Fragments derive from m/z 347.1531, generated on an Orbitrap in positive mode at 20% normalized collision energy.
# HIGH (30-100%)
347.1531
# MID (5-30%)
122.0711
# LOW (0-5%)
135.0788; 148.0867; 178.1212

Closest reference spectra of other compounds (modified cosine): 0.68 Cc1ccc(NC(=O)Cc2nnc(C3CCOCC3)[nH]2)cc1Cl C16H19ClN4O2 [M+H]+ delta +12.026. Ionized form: [M+H]+. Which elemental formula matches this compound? C17H22N4O2S. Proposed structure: c1cc(C)nnc1N1CC(N(C)S(=O)(=O)CCc2ccccc2)C1.
